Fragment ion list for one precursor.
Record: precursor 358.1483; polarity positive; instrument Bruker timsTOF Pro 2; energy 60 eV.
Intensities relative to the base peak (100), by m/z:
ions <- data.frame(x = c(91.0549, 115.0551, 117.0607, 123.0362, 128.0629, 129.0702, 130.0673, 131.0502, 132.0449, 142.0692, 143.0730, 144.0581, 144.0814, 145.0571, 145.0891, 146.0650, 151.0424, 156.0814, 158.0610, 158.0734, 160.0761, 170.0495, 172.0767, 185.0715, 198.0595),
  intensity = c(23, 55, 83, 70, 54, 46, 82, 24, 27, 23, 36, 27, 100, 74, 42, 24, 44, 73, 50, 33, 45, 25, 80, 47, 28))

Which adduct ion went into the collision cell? [M+H]+
Elemental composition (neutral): C18H17F2N5O
SMILES: COc1ccc2c(c1)C1(CC1)CN(c1ccc3nnc(C(F)F)n3n1)C2
